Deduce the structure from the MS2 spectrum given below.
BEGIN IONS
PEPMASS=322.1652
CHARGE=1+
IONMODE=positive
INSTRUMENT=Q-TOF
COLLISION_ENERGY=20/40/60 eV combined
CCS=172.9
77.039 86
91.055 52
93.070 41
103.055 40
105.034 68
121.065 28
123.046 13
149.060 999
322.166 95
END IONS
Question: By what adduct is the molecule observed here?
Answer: [M+H]+
Question: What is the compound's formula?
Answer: C17H23NO5
Question: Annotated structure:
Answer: O=C(O)C(CNCc1cccc2c1OCCO2)C1CCOCC1
Question: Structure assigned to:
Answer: 3-{[(2,3-dihydro-1,4-benzodioxin-5-yl)methyl]amino}-2-(oxan-4-yl)propanoic acid
